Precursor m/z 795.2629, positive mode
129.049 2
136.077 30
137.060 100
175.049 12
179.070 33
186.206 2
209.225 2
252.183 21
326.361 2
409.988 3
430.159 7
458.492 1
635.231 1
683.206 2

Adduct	[2M+H]+
Formula	C20H19N3O6
Fragments	179.070 C10H11O3+, 175.049 C9H7N2O2+, 137.060 C8H9O2+, 136.077 C8H10NO+
Groups	carboxylic acid, amide, methoxy, benzene ring, pyrimidine
Smiles	COc1ccc(C(CC(=O)O)NC(=O)Cn2c(=O)[nH]c3ccccc3c2=O)cc1
Name	3-[2-(2,4-dioxo-1,2,3,4-tetrahydroquinazolin-3-yl)acetamido]-3-(4-methoxyphenyl)propanoic acid
Instrument	Bruker timsTOF Pro 2
Collision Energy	60 eV
Ccs	282.0
